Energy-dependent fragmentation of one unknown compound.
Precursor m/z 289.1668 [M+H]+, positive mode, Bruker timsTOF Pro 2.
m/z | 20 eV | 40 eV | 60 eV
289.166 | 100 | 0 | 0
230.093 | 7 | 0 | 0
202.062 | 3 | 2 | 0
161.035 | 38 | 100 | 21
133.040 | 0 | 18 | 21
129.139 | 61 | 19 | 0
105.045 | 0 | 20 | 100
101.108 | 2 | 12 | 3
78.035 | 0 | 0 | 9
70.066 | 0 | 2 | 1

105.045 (C6H5N2+) becomes the base peak at high energy, while 289.166 (C15H21N4O2+) holds that role at low energy.
{"formula": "C15H20N4O2", "smiles": "CCCN(C(=O)c1cccc2[nH]c(=O)[nH]c12)C1CCNC1"}
